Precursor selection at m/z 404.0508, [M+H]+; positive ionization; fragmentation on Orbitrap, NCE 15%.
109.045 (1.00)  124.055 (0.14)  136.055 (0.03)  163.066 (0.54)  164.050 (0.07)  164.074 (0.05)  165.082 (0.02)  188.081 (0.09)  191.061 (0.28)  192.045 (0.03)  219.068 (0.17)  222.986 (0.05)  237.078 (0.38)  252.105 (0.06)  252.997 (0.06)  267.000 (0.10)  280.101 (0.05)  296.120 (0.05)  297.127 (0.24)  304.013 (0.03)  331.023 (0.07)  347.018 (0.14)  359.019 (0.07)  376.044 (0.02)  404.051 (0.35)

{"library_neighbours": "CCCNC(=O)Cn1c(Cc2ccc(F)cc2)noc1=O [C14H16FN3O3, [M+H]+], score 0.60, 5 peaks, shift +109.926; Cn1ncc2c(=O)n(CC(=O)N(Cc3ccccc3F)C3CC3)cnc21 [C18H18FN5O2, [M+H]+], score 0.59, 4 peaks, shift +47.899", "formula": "C17H15BrFN5O", "diagnostic_ions": "109.045 = fluorobenzyl", "smiles": "Cc1ccc(NC(=O)c2nnn(Cc3ccc(F)cc3)c2N)c(Br)c1"}
